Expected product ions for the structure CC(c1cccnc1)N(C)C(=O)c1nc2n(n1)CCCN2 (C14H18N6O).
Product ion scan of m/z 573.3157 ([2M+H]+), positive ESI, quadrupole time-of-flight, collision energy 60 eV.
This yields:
strong (>30%): 182.104 151.062
medium (5-30%): 164.093 106.065
Collision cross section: 226.6
